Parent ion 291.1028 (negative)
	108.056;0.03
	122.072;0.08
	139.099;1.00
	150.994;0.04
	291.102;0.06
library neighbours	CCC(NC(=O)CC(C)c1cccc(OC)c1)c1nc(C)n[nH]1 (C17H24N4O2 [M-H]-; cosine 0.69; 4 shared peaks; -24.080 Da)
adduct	[M-H]-
candidate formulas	C19H16O3 (+0.5 ppm), C17H18F2S (+1.2 ppm), C7H16F4N6S (+2.6 ppm), C13H22Cl2N2O (-2.9 ppm), C14H17ClN4O (+3.4 ppm); 37 CHNOPSFCl formulas within 10 ppm
formula	C14H17ClN4O
fragments	150.994 C8H4ClO-, 139.099 C6H11N4-, 122.072 C6H8N3-, 108.056 C5H6N3-
smiles	CCC(NC(=O)Cc1cccc(Cl)c1)c1nc(C)n[nH]1
instrument	Bruker timsTOF Pro 2
collision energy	20/40/60 eV combined
ccs	175.3
